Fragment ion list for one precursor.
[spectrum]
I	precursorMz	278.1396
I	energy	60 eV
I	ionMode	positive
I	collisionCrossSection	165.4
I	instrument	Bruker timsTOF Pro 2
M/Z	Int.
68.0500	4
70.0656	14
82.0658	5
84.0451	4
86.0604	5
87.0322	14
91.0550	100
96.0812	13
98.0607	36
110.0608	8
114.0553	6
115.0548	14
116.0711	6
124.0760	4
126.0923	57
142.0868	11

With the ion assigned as [M+H]+, the free molecule has mass 278.1396 - 1.0073 = 277.1323.
Got 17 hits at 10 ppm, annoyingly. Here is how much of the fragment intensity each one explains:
C8H19N7O2S +0.8 ppm, 95%
C15H19NO4 +3.3 ppm, 100%
C9H20N5O3P +7.0 ppm, 95%
C8H16FN7O3 +8.9 ppm, 100%
C10H17F2N5O2 -9.8 ppm, 95%
Candidate C15H19NO4 preferred (+3.3 ppm, RDBE 7); candidates such as C8H16FN7O3 achieve the same coverage only with more heteroatom kinds.
Diagnostic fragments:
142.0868 C7H12NO2+, loss of C8H8O2
126.0923 C7H12NO+, loss of C8H8O3
115.0548 C9H7+, loss of C6H13NO4
110.0608 C6H8NO+, loss of C9H12O3
98.0607 C5H8NO+, loss of C10H12O3
96.0812 C6H10N+, loss of C9H10O4
91.0550 C7H7+, loss of C8H13NO4
87.0322 C3H5NO2+, loss of C12H15O2
70.0656 C4H8N+, loss of C11H12O4; pyrrolinium (proline/pyrrolidine immonium)
The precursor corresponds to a C15H19NO4 species with structure Cc1ccc(OC(C)C(=O)N2CCC(C(=O)O)C2)cc1.
